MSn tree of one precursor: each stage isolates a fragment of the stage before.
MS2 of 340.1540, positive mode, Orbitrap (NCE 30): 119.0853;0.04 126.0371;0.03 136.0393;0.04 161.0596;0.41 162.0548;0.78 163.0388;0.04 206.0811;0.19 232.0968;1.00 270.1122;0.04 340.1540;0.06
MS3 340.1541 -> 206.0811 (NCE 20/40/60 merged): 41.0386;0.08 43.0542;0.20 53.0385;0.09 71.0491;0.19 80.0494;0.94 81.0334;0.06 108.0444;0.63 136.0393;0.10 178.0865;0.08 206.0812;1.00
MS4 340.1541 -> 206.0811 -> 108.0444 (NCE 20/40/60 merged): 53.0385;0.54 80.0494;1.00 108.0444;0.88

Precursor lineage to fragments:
C20H22NO4+ -(C9H10O)-> C11H12NO3+ -(C5H6O2)-> C6H6NO+
adduct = [M+H]+
formula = C20H21NO4
smiles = CCCC(=O)Nc1ccc2c(c1)C(=O)CC(c1ccc(OC)cc1)O2
